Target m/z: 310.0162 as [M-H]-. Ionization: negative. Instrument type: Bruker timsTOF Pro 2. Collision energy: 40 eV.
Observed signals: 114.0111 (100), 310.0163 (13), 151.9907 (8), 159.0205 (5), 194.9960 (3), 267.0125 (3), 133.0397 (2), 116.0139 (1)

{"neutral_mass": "311.0228", "precursor_ion": "C13H10Cl2N3O2-", "formula": "C13H11Cl2N3O2", "smiles": "O=C(Nc1ccc(C(N)=O)c(Cl)c1)c1cc(Cl)cn1C", "name": "N-(4-carbamoyl-3-chlorophenyl)-4-chloro-1-methyl-1H-pyrrole-2-carboxamide"}
